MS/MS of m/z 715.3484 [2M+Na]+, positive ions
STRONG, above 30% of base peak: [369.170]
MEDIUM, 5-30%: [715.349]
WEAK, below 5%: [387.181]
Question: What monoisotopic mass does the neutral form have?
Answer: 346.1794
Question: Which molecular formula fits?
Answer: C21H22N4O
Question: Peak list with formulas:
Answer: 369.170 C21H22N4NaO+
Question: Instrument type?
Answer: Bruker timsTOF Pro 2
Question: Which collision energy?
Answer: 20 eV
Question: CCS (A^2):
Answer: 274.2
